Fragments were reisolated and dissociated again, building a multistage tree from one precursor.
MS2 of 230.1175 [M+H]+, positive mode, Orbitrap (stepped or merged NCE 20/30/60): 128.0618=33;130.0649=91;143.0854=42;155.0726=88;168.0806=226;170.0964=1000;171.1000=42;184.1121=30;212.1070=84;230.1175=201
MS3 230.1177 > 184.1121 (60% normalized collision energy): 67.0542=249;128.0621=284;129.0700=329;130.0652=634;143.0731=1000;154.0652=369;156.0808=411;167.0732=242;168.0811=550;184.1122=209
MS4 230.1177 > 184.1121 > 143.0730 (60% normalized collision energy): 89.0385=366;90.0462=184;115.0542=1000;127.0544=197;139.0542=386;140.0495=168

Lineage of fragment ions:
C14H16NO2+ -(CH2O2)-> C13H14N+ -(C3H5)-> C10H9N+
Composition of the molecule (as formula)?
C14H15NO2
Output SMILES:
O=C(O)CC1CCCc2c1[nH]c1ccccc21
